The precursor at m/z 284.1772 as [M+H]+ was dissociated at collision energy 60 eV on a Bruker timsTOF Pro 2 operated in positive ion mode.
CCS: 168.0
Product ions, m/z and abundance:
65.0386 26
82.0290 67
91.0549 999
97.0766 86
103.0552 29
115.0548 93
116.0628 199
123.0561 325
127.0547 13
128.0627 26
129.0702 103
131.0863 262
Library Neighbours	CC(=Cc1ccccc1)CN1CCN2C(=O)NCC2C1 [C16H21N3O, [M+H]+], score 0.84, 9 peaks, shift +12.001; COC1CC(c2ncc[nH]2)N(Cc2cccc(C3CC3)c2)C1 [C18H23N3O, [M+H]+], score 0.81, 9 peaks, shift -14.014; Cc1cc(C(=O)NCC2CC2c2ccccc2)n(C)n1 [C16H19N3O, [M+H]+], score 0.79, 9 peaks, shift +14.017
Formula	C17H21N3O
Groups	amide; benzene ring; pyrazole
Smiles	Cc1c(C(=O)N(C)C2CCCc3ccccc32)cnn1C
